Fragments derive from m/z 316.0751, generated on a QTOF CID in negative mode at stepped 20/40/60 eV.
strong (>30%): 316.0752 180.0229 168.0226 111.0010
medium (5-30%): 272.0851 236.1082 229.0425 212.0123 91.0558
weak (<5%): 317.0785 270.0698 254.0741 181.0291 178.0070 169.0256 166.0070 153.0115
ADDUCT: [M-H]-
NEUTRAL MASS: 317.0819
FORMULA: C17H16ClNO3
SMILES: O=C(O)CN(CCc1ccccc1)C(=O)c1ccc(Cl)cc1
